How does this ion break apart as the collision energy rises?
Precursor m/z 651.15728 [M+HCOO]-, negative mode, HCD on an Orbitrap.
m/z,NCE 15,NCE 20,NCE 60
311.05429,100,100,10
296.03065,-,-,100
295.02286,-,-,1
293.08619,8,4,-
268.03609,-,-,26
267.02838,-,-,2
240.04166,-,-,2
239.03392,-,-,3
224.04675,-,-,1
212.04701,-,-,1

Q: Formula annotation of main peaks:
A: 296.03065 C16H8O6-; 268.03609 C15H8O5-
Q: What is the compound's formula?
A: C28H30O15
Q: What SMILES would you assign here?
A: COc1cc2c(=O)c(-c3ccc4c(c3)OCO4)coc2cc1OC1OC(COC2OCC(O)(CO)C2O)C(O)C(O)C1O
